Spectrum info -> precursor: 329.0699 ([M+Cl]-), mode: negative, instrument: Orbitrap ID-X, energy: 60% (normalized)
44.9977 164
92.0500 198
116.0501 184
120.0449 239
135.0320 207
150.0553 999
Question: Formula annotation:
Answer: C17H14N2O3
Question: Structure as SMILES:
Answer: COC(=O)c1ccccc1NC(=O)c1c[nH]c2ccccc12
Question: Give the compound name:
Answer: Cephalandole B
